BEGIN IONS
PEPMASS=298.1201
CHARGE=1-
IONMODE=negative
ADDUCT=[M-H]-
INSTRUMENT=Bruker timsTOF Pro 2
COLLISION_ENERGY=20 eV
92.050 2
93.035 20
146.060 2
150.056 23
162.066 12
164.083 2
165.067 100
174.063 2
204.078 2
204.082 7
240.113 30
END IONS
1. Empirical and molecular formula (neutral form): C16H17N3O3
2. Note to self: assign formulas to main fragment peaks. 162.066 C8H8N3O-, 150.056 C8H8NO2-, 93.035 C6H5O-
3. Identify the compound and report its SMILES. O=C(CNC(=O)COc1ccccc1)NCc1cccnc1
4. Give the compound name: 2-phenoxy-N-({[(pyridin-3-yl)methyl]carbamoyl}methyl)acetamide
